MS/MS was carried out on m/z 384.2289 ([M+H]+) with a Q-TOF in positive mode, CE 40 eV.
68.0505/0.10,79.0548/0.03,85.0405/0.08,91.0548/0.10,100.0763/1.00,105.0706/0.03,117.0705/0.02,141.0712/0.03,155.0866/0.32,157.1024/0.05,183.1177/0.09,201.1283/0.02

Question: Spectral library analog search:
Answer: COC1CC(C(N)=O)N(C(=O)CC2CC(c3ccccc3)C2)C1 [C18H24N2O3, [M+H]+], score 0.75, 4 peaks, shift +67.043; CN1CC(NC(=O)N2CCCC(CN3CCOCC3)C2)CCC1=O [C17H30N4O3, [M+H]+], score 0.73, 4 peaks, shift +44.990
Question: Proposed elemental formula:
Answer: C22H29N3O3
Question: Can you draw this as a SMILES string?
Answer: C(C(=O)N1CC(OC)CC1c1nnc(C)o1)C1CCC(c2ccccc2)CC1
